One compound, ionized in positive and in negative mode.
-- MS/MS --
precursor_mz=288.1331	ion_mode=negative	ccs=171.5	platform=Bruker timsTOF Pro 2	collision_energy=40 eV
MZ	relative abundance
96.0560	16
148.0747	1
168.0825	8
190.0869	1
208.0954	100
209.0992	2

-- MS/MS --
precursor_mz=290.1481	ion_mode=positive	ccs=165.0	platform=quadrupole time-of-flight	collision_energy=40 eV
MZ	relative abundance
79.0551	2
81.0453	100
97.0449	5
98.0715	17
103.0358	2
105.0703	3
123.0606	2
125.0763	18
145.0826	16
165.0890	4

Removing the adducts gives 289.1404 from 288.1331 as [M-H]-; 289.1408 from 290.1481 as [M+H]+.
Suggest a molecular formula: C13H18F3N3O
For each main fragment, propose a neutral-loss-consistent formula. from the [M-H]- precursor, 208.0954 C9H13F3NO-; 168.0825 C9H11FNO-; 96.0560 C4H6N3-
Proposed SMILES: O=C(CC1CCC(C(F)(F)F)CC1)NCc1ncc[nH]1
